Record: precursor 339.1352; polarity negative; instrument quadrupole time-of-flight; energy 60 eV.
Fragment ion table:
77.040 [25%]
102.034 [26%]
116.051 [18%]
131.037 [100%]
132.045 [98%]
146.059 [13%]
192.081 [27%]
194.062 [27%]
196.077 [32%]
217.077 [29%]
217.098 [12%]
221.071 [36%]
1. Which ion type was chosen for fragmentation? [M-H]-
2. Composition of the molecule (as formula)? C19H20N2O4
3. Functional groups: carboxylic acid, amide, tertiary amine, benzene ring, morpholine
4. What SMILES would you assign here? O=C(O)c1cccc(C(=O)Nc2ccccc2CN2CCOCC2)c1
